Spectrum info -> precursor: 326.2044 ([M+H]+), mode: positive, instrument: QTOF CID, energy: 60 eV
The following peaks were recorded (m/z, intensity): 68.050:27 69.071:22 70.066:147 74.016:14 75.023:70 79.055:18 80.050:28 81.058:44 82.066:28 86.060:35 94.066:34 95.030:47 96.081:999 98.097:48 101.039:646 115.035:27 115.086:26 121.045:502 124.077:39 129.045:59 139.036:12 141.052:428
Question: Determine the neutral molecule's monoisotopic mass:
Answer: 325.1966
Question: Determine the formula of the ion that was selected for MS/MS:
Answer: C17H26F2N3O+
Question: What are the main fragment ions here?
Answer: 141.052 C8H7F2+; 101.039 C8H5+; 96.081 C6H10N+
Question: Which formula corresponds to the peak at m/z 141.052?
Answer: C8H7F2+
Question: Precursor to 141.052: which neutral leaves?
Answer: C9H19N3O
Question: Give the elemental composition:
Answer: C17H25F2N3O
Question: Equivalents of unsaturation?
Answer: 6
Question: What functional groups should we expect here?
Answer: amide, secondary amine, tertiary amine, benzene ring, piperidine, aryl fluoride
Question: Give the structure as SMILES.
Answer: CC(NC1CCN(CC(=O)N(C)C)CC1)c1cc(F)cc(F)c1
